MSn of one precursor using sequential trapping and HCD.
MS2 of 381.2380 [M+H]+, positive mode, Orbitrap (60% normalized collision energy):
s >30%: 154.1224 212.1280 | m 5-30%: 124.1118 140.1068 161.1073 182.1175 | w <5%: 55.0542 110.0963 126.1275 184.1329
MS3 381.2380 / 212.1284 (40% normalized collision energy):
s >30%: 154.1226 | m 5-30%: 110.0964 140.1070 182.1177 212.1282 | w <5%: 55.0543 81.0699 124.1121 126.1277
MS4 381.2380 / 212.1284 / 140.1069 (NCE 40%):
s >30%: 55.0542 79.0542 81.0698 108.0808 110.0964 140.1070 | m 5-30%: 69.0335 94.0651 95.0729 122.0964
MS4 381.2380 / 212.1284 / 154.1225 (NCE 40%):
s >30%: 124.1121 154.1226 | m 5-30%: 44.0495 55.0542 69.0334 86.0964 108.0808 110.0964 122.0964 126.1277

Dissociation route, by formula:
C20H33N2O5+, minus C9H15NO2 gives C11H18NO3+, minus C3H4O2 gives C8H14NO+
C20H33N2O5+, minus C9H15NO2 gives C11H18NO3+, minus C2H2O2 gives C9H16NO+
FORMULA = C20H32N2O5
SMILES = CC1(C)CN(C(=O)COCC(=O)N2CC(C)(C)C3COCC32)C2COCC21
